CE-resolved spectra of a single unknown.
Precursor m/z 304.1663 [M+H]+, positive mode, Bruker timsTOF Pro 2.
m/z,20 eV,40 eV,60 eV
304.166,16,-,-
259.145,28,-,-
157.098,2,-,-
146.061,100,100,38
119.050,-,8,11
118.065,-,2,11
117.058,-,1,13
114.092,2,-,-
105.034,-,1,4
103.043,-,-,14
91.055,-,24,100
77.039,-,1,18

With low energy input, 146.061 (C9H8NO+) is the prominent product ion; with high energy input, 91.055 (C7H7+) is.
1. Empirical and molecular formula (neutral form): C16H21N3O3
2. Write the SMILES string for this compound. COCC1(C(N)=O)CCCN1Cc1ccc(OC)c(C#N)c1
